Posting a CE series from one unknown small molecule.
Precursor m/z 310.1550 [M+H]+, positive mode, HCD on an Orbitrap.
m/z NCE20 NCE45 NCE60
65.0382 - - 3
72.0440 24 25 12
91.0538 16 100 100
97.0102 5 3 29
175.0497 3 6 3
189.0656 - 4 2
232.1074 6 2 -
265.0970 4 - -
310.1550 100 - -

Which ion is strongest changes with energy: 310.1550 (C18H20N3O2+) at the low end, 91.0538 (C7H7+) at the high end.
Question: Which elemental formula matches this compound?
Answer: C18H19N3O2
Question: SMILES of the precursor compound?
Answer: Cc1nc2c(O)cc(C(=O)N(C)C)cc2n1Cc1ccccc1
